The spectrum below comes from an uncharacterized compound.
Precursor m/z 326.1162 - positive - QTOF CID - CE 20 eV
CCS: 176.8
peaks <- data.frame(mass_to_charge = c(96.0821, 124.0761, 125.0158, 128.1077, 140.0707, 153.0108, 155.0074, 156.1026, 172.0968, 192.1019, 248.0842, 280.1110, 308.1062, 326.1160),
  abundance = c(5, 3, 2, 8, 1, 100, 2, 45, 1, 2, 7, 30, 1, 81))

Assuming [M+H]+, what neutral mass results? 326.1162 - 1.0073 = 325.1089 Da.
Elemental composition C16H20ClNO4 (+2.6 ppm, RDBE 7), picked from 54 formulas within 10 ppm.
Candidate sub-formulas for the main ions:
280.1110 C15H19ClNO2+, loss of formic acid (or H2O + CO) (CH2O2)
248.0842 C14H15ClNO+, loss of C2H6O3
156.1026 C8H14NO2+, loss of C8H7ClO2
153.0108 C8H6ClO+, loss of C8H15NO3
128.1077 C7H14NO+, loss of C9H7ClO3
124.0761 C7H10NO+, loss of C9H11ClO3
96.0821 C6H10N+, loss of C10H11ClO4
Verdict: COCC1(C(=O)O)CCN(C(=O)c2ccc(C)c(Cl)c2)CC1 (formula C16H20ClNO4).
